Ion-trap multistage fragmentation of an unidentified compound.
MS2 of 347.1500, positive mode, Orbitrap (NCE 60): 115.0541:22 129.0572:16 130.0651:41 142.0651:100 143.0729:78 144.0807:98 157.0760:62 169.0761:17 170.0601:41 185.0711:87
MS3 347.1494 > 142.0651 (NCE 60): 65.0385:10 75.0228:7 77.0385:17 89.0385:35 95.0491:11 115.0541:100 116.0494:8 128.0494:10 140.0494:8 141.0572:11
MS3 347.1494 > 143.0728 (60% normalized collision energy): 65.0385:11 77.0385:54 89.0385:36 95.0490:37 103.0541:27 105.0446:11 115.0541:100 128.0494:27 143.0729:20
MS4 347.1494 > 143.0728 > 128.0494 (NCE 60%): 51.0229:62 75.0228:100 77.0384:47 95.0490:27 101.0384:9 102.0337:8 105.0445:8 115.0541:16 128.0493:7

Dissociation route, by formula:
C20H19N4O2+ -(C10H11N3O2)-> C10H8N+
C20H19N4O2+ -(C10H10N3O2)-> C10H9N+ -(CH3)-> C9H6N+
What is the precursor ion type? [M+H]+
Empirical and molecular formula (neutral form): C20H18N4O2
Identify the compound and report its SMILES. CC(=O)Nc1ccc(C=NNC(=O)c2cc3ccccc3nc2C)cc1
